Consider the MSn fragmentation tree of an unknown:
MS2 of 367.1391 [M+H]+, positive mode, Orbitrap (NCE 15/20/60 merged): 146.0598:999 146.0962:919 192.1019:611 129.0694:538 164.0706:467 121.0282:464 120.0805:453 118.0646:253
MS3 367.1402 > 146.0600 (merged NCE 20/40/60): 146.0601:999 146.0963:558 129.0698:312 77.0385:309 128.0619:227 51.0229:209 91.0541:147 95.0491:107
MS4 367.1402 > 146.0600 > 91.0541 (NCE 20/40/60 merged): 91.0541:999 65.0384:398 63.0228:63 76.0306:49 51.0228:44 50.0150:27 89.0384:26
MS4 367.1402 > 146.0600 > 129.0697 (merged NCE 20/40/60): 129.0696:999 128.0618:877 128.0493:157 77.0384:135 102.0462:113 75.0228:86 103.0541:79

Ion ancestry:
C19H19N4O4+ -(C10H11N3O3)-> C9H8NO+ -(C2HNO)-> C7H7+
{"formula": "C19H18N4O4", "smiles": "CC(C(=O)NC(Cc1ccccc1)C(=O)O)n1nnc2ccccc2c1=O"}
